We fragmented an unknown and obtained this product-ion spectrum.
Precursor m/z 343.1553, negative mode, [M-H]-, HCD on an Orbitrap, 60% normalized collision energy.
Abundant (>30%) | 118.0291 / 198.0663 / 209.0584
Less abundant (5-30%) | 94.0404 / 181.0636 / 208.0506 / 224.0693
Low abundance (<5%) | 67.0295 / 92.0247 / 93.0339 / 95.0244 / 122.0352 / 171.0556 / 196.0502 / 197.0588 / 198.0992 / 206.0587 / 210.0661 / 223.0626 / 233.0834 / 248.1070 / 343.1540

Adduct [M-H]- -> M = 343.1553 + 1.0073 = 344.1626 Da
Accurate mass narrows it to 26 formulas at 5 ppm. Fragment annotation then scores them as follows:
C21H20N4O -3.3 ppm, 99%
C13H22ClFN8 -4.1 ppm, 79%
C15H24F4O4 +4.4 ppm, 61%
The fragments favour C21H20N4O (-3.3 ppm; RDBE 14).
Consistent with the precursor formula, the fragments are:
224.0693 C12H8N4O-, loss of C9H11
209.0584 C12H7N3O-, loss of C9H12N
208.0506 C12H6N3O-, loss of C9H13N
181.0636 C11H7N3-, loss of C10H12NO
93.0339 C6H5O-, loss of C15H14N4
Matched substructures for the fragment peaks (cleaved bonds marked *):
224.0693 *Nc1c(-c2ccccc2O)nc2cnccn12
209.0584 *c1c(-c2ccccc2O)nc2cnccn12
208.0506 *c1c(-c2ccccc2O)nc2cnccn12
93.0339 *c1ccccc1O
Pretty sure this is Cc1cccc(CC)c1Nc1c(-c2ccccc2O)nc2cnccn12 - formula checks out as C21H20N4O.
